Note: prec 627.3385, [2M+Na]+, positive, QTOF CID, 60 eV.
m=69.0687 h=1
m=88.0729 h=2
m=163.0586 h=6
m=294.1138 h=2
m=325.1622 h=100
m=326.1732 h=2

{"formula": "C16H22N4O2", "precursor_ion": "C32H44N8NaO4+", "smiles": "c1c(C)cnn1CC1CCCN1C(=O)c1c(CC)noc1C", "name": "3-ethyl-5-methyl-4-{2-[(4-methyl-1H-pyrazol-1-yl)methyl]pyrrolidine-1-carbonyl}-1,2-oxazole"}
